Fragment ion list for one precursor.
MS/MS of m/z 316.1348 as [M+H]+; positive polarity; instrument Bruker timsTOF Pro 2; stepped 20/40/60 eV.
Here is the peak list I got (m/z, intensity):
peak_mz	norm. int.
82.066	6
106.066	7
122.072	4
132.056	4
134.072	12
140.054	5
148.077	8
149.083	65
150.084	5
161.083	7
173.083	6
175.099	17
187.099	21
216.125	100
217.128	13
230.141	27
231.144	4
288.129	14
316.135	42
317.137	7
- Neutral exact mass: 315.1266
- Write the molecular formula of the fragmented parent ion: C14H18N7S+
- Peak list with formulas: 230.141 C12H16N5+; 216.125 C11H14N5+; 149.083 C7H9N4+
- Can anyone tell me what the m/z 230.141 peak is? C12H16N5+
- Which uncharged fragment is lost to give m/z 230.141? C2H2N2S
- Chemical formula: C14H17N7S
- Ring/double-bond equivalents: 10
- Identify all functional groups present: tertiary amine; aniline nitrogen; pyrrolidine; imidazole
- SMILES: Cc1cn2nc(NC3CCN(Cc4csnn4)C3)ccc2n1
